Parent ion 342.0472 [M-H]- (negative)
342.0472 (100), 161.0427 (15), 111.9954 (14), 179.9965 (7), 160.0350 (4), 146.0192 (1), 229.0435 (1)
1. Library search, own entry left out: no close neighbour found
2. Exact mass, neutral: 343.0546
3. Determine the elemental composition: C17H14ClN3OS
4. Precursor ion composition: C17H13ClN3OS-
5. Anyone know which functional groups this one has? amide, benzene ring, pyridine, thiazole, aryl chloride
6. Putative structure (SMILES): Cc1ccc(-c2csc(NC(=O)c3cccnc3Cl)n2)c(C)c1
7. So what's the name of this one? 2-chloro-N-[4-(2,4-dimethylphenyl)-1,3-thiazol-2-yl]pyridine-3-carboxamide
8. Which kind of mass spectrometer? Orbitrap ID-X, MSn scans merged into one pseudo-MS2
9. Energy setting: stepped or merged NCE 20/30/40/60
